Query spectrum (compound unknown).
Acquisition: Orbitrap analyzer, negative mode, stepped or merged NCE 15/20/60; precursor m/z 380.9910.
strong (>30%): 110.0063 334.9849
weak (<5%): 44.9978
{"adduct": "[M+HCOO]-", "fragments": "334.9849 C14H12BrN2OS-; 110.0063 C5H4NS-", "formula": "C14H13BrN2OS", "smiles": "c1cc(Br)ccc1NC(=O)CCSc1ccccn1"}
